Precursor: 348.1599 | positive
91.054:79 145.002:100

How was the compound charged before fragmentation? [M+Na]+. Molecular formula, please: C17H27NO3S. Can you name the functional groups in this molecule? sulfonamide; benzene ring; pyrrolidine. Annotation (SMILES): c1cc(S(=O)(=O)N2CCCC2)cc(C(C)C)c1OCCCC. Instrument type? Orbitrap ID-X. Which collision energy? NCE 60%.
